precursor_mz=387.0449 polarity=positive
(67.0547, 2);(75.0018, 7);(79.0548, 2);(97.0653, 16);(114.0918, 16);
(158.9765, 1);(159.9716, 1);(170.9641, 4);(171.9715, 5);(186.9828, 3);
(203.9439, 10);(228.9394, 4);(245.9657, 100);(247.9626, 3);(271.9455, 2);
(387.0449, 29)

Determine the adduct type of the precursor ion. [M+H]+. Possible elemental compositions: C15H16Cl2N4O2S (+1.4 ppm), C23H8F2O4 (-3.7 ppm), C12H14Cl2F2N4O4 (+4.2 ppm); 228 CHNOPSFCl formulas within 10 ppm. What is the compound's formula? C15H16Cl2N4O2S. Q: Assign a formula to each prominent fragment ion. 245.9657 C8H6Cl2N3S+; 228.9394 C8H3Cl2N2S+; 114.0918 C6H12NO+; 97.0653 C6H9O+. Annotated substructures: amide, primary amine, benzene ring, aryl chloride. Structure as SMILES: NC(C(=O)Nc1nnc(-c2c(Cl)cccc2Cl)s1)C1CCOCC1. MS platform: Bruker timsTOF Pro 2. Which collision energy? 20/40/60 eV combined. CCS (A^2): 190.5.
